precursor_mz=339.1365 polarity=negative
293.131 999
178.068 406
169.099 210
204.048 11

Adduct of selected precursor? [M+HCOO]-. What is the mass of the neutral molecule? 294.1380. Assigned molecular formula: C15H19FN2O3. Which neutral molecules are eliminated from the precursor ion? CH2O2 (formic acid from the adduct) to 293.131. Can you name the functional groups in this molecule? alcohol, urea, benzene ring, furan, aryl fluoride. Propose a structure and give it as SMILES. CCC(CO)NC(=O)NC(C)c1cc2cccc(F)c2o1. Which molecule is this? 1-[1-(7-fluoro-1-benzofuran-2-yl)ethyl]-3-[(2R)-1-hydroxybutan-2-yl]urea. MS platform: Bruker timsTOF Pro 2. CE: 20 eV. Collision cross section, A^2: 183.0.
